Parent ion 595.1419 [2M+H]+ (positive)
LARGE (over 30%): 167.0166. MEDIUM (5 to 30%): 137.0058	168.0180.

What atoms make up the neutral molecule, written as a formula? C13H15NO5S
Fragment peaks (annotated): 167.0166 C8H7O2S+; 137.0058 C7H5OS+
Identify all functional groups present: carboxylic acid, amide, morpholine, thiophene
Suggested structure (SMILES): O=C(O)C1CN(C(=O)c2cc3c(s2)CCOC3)CCO1
MS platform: Bruker timsTOF Pro 2
Collision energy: 60 eV
Collision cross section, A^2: 216.2
